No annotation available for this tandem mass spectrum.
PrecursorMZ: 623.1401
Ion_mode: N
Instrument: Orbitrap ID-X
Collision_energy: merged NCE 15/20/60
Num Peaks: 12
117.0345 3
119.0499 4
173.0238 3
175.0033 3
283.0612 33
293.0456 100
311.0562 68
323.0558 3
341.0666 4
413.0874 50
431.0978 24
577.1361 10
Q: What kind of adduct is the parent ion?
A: [M+HCOO]-
Q: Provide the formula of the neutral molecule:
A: C30H26O12
Q: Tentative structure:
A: O=C(C=Cc1ccc(O)cc1)OC1C(c2c(O)cc(O)c3c(=O)cc(-c4ccc(O)cc4)oc23)OC(CO)C(O)C1O
Q: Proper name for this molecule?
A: Vitexin 2''-O-p-coumarate
